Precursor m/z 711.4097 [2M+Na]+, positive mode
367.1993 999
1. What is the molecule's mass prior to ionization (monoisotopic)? 344.2100
2. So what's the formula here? C20H28N2O3
3. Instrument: Bruker timsTOF Pro 2
4. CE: 40 eV
5. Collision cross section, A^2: 259.7
